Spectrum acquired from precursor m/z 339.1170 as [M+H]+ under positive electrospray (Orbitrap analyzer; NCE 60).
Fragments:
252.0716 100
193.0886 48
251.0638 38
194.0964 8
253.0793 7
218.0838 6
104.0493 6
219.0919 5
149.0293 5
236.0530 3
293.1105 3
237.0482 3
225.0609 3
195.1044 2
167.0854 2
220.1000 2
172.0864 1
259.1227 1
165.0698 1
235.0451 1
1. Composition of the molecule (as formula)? C19H18N2O2S
2. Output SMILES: CCC(Sc1nc(-c2ccccc2)c(-c2ccccc2)[nH]1)C(=O)O
